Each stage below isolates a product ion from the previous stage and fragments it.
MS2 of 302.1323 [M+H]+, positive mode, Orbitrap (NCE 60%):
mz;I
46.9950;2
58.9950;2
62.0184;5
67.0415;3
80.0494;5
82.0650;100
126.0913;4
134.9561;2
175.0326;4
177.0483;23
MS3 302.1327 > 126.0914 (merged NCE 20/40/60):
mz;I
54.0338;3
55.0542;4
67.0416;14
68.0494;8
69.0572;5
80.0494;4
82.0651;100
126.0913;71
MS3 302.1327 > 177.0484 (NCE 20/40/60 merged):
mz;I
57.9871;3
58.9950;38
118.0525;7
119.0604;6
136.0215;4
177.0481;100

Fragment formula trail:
C16H20N3OS+ -(C9H8N2S)-> C7H12NO+
C16H20N3OS+ -(C7H11NO)-> C9H9N2S+
{"formula": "C16H19N3OS", "smiles": "O=C(CCC1CCNC1)Nc1ccc(-c2nccs2)cc1"}
